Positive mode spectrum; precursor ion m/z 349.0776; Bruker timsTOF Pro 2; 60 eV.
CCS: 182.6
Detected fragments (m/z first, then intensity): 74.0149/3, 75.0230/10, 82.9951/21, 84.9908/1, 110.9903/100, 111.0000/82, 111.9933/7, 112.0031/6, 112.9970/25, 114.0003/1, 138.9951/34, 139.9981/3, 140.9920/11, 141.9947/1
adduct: [M+H]+
neutral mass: 348.0699
fragments: 138.9951 C7H4ClO+, 111.0000 C6H4Cl+, 110.9903 C5H3OS+, 82.9951 C4H3S+, 75.0230 C6H3+, 74.0149 C6H2+
formula: C17H17ClN2O2S
rdbe: 10
groups: amide; benzene ring; piperidine; thiophene; aryl chloride
smiles: C1CC(NC(=O)c2ccsc2)CCN1C(=O)c1cccc(Cl)c1
